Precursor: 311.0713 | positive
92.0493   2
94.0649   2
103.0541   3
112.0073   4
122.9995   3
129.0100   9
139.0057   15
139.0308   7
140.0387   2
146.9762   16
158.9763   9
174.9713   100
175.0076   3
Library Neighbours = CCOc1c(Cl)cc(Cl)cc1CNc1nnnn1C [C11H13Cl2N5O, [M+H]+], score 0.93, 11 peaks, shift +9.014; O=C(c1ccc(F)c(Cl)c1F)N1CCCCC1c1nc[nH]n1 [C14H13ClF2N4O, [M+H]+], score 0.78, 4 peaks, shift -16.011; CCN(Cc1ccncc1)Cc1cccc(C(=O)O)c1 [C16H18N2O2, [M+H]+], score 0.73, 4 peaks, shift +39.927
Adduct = [M+H]+
Candidate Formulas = C10H12F6O4 (+0.1 ppm), C15H16Cl2N2O (+0.2 ppm), C10H13ClF2N4O3 (-1.3 ppm), C8H17F3N2O3S2 (+2.4 ppm); 38 CHNOPSFCl formulas within 5 ppm
Formula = C15H16Cl2N2O
Fragments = 174.9713 C7H5Cl2O+, 158.9763 C7H5Cl2+, 146.9762 C6H5Cl2+, 139.0308 C8H8Cl+
Groups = secondary amine, benzene ring, pyridine, aryl chloride
Smiles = CCOc1c(Cl)cc(Cl)cc1CNCc1cccnc1
Instrument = Orbitrap ID-X
Collision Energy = 60% (normalized)
